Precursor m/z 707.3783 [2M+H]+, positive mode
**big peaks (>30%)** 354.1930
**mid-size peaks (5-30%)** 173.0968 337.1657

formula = C19H23N5O2
fragments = 354.1930 C19H24N5O2+; 337.1657 C19H21N4O2+; 173.0968 C12H13O+
rdbe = 11
smiles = O=C(c1ccc(C2CCCC2)cc1)N1Cc2nnc(C)n2CC1C(N)=O
name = 7-(4-cyclopentylbenzoyl)-3-methyl-5H,6H,7H,8H-[1,2,4]triazolo[4,3-a]pyrazine-6-carboxamide
instrument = Bruker timsTOF Pro 2
collision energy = stepped 20/40/60 eV
ccs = 275.0
